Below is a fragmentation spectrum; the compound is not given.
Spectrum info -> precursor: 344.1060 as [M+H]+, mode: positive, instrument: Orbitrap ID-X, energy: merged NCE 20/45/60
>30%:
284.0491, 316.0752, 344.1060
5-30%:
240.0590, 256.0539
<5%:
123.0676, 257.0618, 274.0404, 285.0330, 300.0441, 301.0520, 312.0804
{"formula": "C17H17N3O3S", "smiles": "c1(C(=O)OCC)sc2ncnc(Nc3ccccc3OC)c2c1C"}
